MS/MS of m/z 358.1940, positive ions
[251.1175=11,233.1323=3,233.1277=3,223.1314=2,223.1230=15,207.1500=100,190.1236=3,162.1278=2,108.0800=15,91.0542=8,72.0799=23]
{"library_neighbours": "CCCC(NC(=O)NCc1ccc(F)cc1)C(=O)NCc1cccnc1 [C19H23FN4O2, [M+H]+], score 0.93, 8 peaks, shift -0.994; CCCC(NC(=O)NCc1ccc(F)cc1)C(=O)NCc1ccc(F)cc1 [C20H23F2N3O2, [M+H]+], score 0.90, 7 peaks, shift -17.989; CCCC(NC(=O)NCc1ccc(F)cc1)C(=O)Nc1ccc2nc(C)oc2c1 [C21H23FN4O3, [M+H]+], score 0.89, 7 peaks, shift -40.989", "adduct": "[M+H]+", "neutral_mass": "357.1853", "formula": "C20H24FN3O2", "fragments": "233.1277 C13H17N2O2+; 108.0800 C7H10N+; 91.0542 C7H7+; 72.0799 C4H10N+", "diagnostic_ions": "91.0542 = benzyl/tropylium", "smiles": "c1ccccc1CNC(=O)C(CCC)NC(=O)NCc1ccc(F)cc1", "instrument": "Bruker timsTOF Pro 2", "collision_energy": "20 eV", "ccs": "189.5"}
